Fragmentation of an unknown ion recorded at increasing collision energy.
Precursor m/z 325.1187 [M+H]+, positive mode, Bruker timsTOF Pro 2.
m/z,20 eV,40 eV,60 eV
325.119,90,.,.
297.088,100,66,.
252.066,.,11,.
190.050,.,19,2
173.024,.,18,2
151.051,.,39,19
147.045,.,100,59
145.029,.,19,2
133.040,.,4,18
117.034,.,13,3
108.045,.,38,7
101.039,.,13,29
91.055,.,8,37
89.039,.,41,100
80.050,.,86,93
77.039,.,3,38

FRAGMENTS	297.088 C16H13N2O4+; 190.050 C10H8NO3+; 173.024 C10H5O3+; 151.051 C7H7N2O2+; 147.045 C9H7O2+; 145.029 C9H5O2+; 133.040 C7H5N2O+; 117.034 C8H5O+
FORMULA	C18H16N2O4
SMILES	CCOc1cc(CNC(=O)c2cc(=O)c3ccccc3o2)ccn1
